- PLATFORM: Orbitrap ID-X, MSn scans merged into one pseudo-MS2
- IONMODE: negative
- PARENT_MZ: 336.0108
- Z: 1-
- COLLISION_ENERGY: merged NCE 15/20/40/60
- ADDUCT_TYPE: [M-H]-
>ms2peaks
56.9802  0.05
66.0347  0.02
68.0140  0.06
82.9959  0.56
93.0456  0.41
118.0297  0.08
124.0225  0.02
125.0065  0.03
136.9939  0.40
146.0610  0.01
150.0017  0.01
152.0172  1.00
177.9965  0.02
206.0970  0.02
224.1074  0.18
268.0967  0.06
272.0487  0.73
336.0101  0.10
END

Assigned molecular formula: C13H11N3O4S2. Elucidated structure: CN1C(C(=O)Nc2ccccn2)=C(O)c2sccc2S1(=O)=O. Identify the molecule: tenoxicam.
